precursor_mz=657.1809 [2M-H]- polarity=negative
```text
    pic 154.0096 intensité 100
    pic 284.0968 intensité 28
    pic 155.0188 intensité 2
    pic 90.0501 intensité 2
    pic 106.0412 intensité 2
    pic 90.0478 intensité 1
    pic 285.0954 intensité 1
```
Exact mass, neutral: 329.0933
Provide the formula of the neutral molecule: C14H19NO6S
Proposed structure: CN(CC1COCCO1)S(=O)(=O)c1ccc(CC(=O)O)cc1
Instrument: Bruker timsTOF Pro 2
Energy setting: 60 eV
CCS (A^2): 238.3
